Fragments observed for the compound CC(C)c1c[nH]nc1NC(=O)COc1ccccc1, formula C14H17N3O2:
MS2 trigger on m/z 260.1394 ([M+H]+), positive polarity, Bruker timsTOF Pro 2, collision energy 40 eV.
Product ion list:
**over 30%** 77.0383 79.0540 96.0559 107.0495 110.0714 123.0793 124.0508 124.0871 138.1033
**5 to 30%** 69.0448 82.0648 83.0477 84.0556 107.0607 122.0711 166.0981
